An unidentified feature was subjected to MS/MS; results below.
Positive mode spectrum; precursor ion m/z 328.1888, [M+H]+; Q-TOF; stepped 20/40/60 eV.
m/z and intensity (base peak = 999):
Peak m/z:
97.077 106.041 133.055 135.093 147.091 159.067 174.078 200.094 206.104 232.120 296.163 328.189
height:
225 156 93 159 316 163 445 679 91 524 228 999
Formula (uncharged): C16H21N7O. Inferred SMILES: COC1CC(c2nc(C)c(C)[nH]2)N(c2cc3nncn3c(C)n2)C1.
